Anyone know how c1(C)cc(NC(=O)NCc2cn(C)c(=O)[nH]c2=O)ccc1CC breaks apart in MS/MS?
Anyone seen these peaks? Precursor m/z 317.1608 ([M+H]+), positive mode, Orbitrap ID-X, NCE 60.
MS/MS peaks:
139.050	0.36 C6H7N2O2+
136.112	0.08 C9H14N+
114.055	0.02
108.080	0.05 C7H10N+
107.073	0.02 C7H9N+
96.044	1.00
55.018	0.49
42.034	0.07 C2H4N+
